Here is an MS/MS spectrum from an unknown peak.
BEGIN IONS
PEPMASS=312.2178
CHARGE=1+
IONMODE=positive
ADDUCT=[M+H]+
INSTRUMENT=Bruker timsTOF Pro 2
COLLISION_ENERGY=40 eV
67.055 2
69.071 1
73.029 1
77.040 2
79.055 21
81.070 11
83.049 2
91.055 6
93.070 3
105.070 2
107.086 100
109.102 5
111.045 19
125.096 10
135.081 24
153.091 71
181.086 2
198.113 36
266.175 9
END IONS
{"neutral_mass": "311.2097", "formula": "C17H29NO4", "rdbe": "4", "groups": "carboxylic acid; amide", "smiles": "CCCC(CNC(=O)C12CCC(C(=O)O)(CC1)CC2)OCC", "name": "4-[(2-ethoxypentyl)carbamoyl]bicyclo[2.2.2]octane-1-carboxylic acid"}
